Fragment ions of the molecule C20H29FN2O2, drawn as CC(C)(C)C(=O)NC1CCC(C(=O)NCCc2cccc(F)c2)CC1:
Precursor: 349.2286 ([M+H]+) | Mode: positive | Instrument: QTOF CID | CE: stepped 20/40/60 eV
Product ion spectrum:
+++, above 30% of base peak: 123.061	126.092	247.161	248.148	349.229
++, 5-30%: 81.070	103.055	182.155
Ion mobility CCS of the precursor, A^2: 185.4
